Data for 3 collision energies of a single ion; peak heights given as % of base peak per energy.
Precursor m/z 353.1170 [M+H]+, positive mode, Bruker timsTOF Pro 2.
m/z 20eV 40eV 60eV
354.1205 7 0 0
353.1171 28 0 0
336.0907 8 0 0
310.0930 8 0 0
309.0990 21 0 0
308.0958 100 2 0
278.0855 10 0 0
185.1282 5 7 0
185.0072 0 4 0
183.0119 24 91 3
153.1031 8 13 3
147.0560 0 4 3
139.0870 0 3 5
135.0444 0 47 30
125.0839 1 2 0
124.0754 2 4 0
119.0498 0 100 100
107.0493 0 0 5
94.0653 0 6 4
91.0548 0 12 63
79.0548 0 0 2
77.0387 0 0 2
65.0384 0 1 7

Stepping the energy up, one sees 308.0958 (C15H18NO4S+) lose its lead to 119.0498 (C8H7O+).
Question: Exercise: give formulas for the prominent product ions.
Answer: 308.0958 C15H18NO4S+, 183.0119 C8H7O3S+, 153.1031 C8H13N2O+, 135.0444 C8H7O2+, 119.0498 C8H7O+, 91.0548 C7H7+
Question: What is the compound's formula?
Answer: C16H20N2O5S
Question: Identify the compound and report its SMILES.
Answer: NC(=O)C12CCOCC1CN(S(=O)(=O)c1ccc3c(c1)CCO3)C2
